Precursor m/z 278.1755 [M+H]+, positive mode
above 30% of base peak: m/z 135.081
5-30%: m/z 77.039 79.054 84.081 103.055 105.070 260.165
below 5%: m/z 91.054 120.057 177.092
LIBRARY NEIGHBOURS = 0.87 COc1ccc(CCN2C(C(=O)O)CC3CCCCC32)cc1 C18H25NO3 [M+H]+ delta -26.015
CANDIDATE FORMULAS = C9H23N7OS (-0.9 ppm), C16H23NO3 (+1.6 ppm), C11H24ClN5O (+4.6 ppm); 8 CHNOPSFCl formulas within 10 ppm
FORMULA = C16H23NO3
FRAGMENTS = 135.081 C9H11O+, 105.070 C8H9+, 84.081 C5H10N+
DIAGNOSTIC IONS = 91.054 = benzyl/tropylium, 77.039 = phenyl
GROUPS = amide; alcohol; methoxy; benzene ring
SMILES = C1C(NC(=O)CC(C)c2ccccc2OC)CC1(C)O
INSTRUMENT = Bruker timsTOF Pro 2
COLLISION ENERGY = stepped 20/40/60 eV
CCS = 165.8
